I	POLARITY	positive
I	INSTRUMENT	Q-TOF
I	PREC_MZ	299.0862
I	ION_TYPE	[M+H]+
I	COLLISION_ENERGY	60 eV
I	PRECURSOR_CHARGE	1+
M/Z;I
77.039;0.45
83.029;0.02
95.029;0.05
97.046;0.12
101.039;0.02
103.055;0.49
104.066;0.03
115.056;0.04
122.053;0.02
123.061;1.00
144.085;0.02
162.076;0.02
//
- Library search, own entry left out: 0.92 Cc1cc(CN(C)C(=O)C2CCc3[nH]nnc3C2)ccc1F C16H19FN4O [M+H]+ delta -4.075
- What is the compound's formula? C13H15FN2O3S
- MS2 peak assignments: 123.061 C8H8F+; 97.046 C6H6F+; 95.029 C6H4F+
- Any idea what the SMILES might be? Cc1ccc(CS(=O)(=O)Nc2onc(C)c2C)c(F)c1
